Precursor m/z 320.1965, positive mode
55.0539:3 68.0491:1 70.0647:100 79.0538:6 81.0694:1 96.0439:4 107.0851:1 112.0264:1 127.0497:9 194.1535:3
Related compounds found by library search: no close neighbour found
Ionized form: [M+H]+
exact_mass_neutral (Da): 319.1896
Possible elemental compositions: C17H25N3O3 (-1.2 ppm), C12H26ClN7O (+1.5 ppm), C10H25N9OS (-3.3 ppm), C17H28ClF2N (+4.4 ppm); 9 CHNOPSFCl formulas within 5 ppm
Anyone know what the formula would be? C17H25N3O3
Key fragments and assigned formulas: 127.0497 C5H7N2O2+, 79.0538 C6H7+, 70.0647 C4H8N+
Structure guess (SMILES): COc1nccnc1OC1CCN(C(=O)CCC2CCCC2)C1
Which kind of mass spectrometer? Orbitrap ID-X
Collision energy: NCE 60%
